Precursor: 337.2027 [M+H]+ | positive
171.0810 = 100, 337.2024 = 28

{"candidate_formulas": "C20H24N4O (+1.2 ppm), C18H29N2O2P (-3.7 ppm), C15H30FN2O3P (-7.1 ppm), C17H34ClO2P (-9.1 ppm); 27 CHNOPSFCl formulas within 10 ppm", "formula": "C20H24N4O", "fragments": "171.0810 C12H11O+", "smiles": "COc1ccc2cc(CN3CCC(c4nncn4C)CC3)ccc2c1", "instrument": "Bruker timsTOF Pro 2", "collision_energy": "20 eV", "ccs": "186.2"}
